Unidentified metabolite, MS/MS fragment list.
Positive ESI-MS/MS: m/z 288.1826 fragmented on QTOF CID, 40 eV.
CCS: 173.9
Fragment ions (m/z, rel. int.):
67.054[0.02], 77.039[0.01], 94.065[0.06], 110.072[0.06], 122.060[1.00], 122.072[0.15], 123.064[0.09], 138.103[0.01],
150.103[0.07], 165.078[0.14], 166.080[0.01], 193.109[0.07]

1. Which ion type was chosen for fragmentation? [M+H]+
2. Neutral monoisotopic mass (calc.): 287.1746
3. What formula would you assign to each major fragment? 165.078 C7H9N4O+, 122.072 C6H8N3+, 122.060 C7H8NO+
4. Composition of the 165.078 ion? C7H9N4O+
5. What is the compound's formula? C15H21N5O
6. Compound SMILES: Cc1ccc(C(=O)NCc2nnc(C3CCC3)n2C)n1C
